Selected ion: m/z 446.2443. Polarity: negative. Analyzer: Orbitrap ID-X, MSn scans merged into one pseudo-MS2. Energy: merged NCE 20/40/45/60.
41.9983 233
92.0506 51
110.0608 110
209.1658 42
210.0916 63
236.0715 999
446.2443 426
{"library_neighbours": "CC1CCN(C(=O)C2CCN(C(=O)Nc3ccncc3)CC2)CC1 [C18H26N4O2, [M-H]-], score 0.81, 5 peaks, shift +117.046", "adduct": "[M-H]-", "formula": "C27H33N3O3", "fragments": "236.0715 C15H10NO2-; 210.0916 C14H12NO-; 110.0608 C6H8NO-; 92.0506 C6H6N-; 41.9983 CNO-", "smiles": "O=C(C1CCN(C(=O)Nc2cccc(-c3ccc4c(c3)CCO4)c2)CC1)N1CCC(C)CC1"}
